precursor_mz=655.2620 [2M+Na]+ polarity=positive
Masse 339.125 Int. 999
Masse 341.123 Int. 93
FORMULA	C16H20N4OS
PRECURSOR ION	C32H40N8NaO2S2+
FRAGMENTS	339.125 C16H20N4NaOS+
INSTRUMENT	Bruker timsTOF Pro 2
COLLISION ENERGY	20/40/60 eV combined
CCS	247.3
